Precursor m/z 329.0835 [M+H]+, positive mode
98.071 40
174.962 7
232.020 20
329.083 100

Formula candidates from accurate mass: C13H17ClN4O2S (+0.5 ppm), C12H15F3O7 (-2.3 ppm), C11H16N6O2S2 (-4.2 ppm); 45 CHNOPSFCl formulas within 5 ppm
Give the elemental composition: C13H17ClN4O2S
Structural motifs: sulfonamide; benzene ring; aryl chloride
Translate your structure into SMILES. Cc1nc(C)n(C(C)CNS(=O)(=O)c2ccc(Cl)cc2)n1
Instrument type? Orbitrap ID-X
Energy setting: 20% (normalized)
